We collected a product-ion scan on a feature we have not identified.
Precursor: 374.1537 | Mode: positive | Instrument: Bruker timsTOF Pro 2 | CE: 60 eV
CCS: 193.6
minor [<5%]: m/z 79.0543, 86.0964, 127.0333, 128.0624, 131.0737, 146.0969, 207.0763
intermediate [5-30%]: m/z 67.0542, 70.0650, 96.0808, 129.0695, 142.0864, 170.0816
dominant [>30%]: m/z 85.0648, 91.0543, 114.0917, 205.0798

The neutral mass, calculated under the [M+H]+ assumption, is 374.1537 - 1.0073 = 373.1464 Da.
Candidates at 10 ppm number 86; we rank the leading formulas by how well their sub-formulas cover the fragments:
C12H23N9OS2 -0.7 ppm, 100%
C19H23N3O3S +1.1 ppm, 100%
C16H24FN3O4S -2.0 ppm, 100%
C14H24ClN7OS +3.4 ppm, 100%
C13H24N7O2PS +3.9 ppm, 100%
Product-ion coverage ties C19H23N3O3S with C12H23N9OS2; formula assigned as C19H23N3O3S (+1.1 ppm, RDBE 10).
Identify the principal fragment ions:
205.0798 C11H13N2S+, loss of C8H11NO3
170.0816 C8H12NO3+, loss of C11H12N2S
142.0864 C7H12NO2+, loss of C12H12N2OS
114.0917 C6H12NO+, loss of C13H12N2O2S
96.0808 C6H10N+, loss of C13H14N2O3S
91.0543 C7H7+, loss of C12H17N3O3S; benzyl/tropylium
85.0648 C5H9O+, loss of C14H15N3O2S
70.0650 C4H8N+, loss of C15H16N2O3S
67.0542 C5H7+, loss of C14H17N3O3S
The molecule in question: N-(5-benzyl-4-methyl-1,3-thiazol-2-yl)-2-(3-hydroxy-2-oxoazepan-1-yl)acetamide (C19H23N3O3S), SMILES N1(CC(=O)Nc2nc(C)c(Cc3ccccc3)s2)CCCCC(O)C1=O.
